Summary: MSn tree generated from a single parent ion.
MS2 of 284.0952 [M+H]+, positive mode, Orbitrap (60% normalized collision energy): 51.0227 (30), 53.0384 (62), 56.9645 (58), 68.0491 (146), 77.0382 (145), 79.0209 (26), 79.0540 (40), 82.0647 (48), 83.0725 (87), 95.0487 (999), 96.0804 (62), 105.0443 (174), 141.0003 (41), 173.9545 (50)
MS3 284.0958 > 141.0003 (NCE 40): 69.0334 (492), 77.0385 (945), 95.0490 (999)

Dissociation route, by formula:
C13H18NO4S+ -(C7H13NO2)-> C6H5O2S+
1. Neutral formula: C13H17NO4S
2. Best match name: [1-(Phenylsulfonyl)piperidin-3-yl]acetic acid
3. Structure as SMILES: O=C(O)CC1CCCN(S(=O)(=O)c2ccccc2)C1
